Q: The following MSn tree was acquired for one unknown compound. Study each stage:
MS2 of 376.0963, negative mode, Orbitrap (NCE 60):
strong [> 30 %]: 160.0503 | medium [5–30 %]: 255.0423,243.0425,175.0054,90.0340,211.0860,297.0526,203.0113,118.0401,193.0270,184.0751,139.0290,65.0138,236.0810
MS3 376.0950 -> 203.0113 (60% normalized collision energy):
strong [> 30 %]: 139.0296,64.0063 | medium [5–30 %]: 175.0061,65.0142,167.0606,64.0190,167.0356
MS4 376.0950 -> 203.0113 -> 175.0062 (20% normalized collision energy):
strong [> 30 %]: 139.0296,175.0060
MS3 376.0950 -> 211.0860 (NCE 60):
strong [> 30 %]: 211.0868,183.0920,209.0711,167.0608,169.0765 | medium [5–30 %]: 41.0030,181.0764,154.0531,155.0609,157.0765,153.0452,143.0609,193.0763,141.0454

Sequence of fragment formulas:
C20H15ClN5O- -(C9H6ClO)-> C11H9N5-
Which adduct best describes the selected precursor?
[M-H]-
Deduce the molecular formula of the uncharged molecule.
C20H16ClN5O
Give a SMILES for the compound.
N1=C(c2ccncc2)NN2C1=NC1=C(C(=O)CCC1)C2c1ccccc1Cl
